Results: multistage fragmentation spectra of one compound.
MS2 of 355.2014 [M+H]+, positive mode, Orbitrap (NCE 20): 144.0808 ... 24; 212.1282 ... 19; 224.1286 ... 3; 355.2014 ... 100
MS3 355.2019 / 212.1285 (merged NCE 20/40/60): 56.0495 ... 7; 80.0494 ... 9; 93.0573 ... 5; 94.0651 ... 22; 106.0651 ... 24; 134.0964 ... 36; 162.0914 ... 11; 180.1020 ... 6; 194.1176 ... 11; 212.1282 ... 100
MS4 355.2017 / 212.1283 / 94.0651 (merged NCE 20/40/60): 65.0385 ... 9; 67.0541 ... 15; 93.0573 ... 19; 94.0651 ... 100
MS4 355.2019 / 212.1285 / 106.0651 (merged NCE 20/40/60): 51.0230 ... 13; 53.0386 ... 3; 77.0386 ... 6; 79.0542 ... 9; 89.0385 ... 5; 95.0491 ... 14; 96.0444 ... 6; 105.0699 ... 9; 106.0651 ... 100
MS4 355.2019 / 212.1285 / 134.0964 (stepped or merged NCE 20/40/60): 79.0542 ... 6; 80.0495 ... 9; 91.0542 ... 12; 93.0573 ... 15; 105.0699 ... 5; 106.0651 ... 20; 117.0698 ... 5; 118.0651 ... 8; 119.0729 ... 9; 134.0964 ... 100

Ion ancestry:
C21H27N2O3+, minus C10H9N gives C11H18NO3+, minus C5H10O3 gives C6H8N+
C21H27N2O3+, minus C10H9N gives C11H18NO3+, minus C4H10O3 gives C7H8N+
C21H27N2O3+, minus C10H9N gives C11H18NO3+, minus C2H6O3 gives C9H12N+
FORMULA: C21H26N2O3
CLASS: Yohimbine alkaloids
SMILES: COC(=O)C1C(O)CCC2CN3CCc4c([nH]c5ccccc45)C3CC21
MAIN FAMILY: Apocynaceae
